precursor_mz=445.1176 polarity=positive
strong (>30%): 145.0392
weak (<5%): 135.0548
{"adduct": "[M+H]+", "formula": "C23H17ClN6O2", "smiles": "O=C(c1ccc2nc[nH]c2c1)N1CCc2c(nc3cc(-c4ccccc4Cl)[nH]n3c2=O)C1", "instrument": "Orbitrap ID-X", "collision_energy": "60% (normalized)"}
